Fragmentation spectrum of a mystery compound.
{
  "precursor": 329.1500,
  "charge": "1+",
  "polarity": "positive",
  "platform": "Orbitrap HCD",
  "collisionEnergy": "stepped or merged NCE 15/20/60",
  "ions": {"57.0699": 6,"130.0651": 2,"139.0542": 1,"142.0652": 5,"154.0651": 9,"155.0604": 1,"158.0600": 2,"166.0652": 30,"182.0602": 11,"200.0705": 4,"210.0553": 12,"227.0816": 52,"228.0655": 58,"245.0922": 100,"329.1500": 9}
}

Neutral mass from [M+H]+: 329.1500 - 1.0073 = 328.1427 Da.
5 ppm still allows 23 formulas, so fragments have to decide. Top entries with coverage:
C9H22FN6O4P +0.9 ppm, 99%
C18H20N2O4 +1.3 ppm, 100%
C12H21N6O3P +4.4 ppm, 81%
Equal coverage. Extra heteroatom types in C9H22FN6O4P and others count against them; C18H20N2O4 stands (+1.3 ppm, RDBE 10).
Consistent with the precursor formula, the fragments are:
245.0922 C13H13N2O3+, loss of C5H8O
228.0655 C13H10NO3+, loss of C5H11NO
227.0816 C13H11N2O2+, loss of C5H10O2
210.0553 C13H8NO2+, loss of C5H13NO2
166.0652 C12H8N+, loss of C6H13NO4
Fragment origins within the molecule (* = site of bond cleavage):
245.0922 *n1cc(C(N)=O)c(=O)cc1C(O)c1ccccc1
227.0816 *C(c1ccccc1)c1cc(=O)c(C(N)=O)cn1*
The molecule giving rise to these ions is C(O)(c1ccccc1)c1cc(=O)c(C(N)=O)cn1C(=O)CC(C)C (C18H20N2O4).
